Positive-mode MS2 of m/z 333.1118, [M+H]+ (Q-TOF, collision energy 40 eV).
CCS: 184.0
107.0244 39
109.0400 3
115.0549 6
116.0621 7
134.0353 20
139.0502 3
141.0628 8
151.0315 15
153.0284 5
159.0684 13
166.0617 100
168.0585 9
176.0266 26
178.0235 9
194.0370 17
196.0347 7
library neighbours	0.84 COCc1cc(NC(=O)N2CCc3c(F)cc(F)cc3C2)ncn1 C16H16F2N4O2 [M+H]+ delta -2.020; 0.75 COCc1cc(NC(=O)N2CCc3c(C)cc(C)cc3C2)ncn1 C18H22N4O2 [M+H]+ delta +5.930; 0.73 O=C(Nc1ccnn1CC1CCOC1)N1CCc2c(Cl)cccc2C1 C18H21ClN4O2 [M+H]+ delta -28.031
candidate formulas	C12H26FO3PS2 (+0.1 ppm), C16H17ClN4O2 (+1.6 ppm), C16H19F3O2S (-3.8 ppm); 81 CHNOPSFCl formulas within 10 ppm
formula	C16H17ClN4O2
groups	methoxy, urea, benzene ring, pyrimidine, aryl chloride
name	6-chloro-N-[6-(methoxymethyl)pyrimidin-4-yl]-1,2,3,4-tetrahydroisoquinoline-2-carboxamide
smiles	COCc1cc(NC(=O)N2CCc3cc(Cl)ccc3C2)ncn1
